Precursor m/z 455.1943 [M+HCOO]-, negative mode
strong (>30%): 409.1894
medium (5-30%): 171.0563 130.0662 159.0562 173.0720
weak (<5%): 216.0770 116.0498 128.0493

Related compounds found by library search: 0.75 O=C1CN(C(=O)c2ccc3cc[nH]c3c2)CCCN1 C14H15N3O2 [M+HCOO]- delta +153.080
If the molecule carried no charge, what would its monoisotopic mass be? 410.1954
Candidate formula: C22H26N4O4
Peak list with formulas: 409.1894 C22H25N4O4-; 173.0720 C10H9N2O-; 171.0563 C10H7N2O-; 159.0562 C9H7N2O-; 130.0662 C9H8N-
Groups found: amide; tertiary amine; benzene ring; indole; morpholine; furan
Name: 1-({[2-(5-methylfuran-2-yl)-2-(morpholin-4-yl)ethyl]carbamoyl}methyl)-1H-indole-3-carboxamide
Structure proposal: Cc1ccc(C(CNC(=O)Cn2cc(C(N)=O)c3ccccc32)N2CCOCC2)o1
Instrument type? Bruker timsTOF Pro 2
CE: stepped 20/40/60 eV
CCS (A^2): 214.3
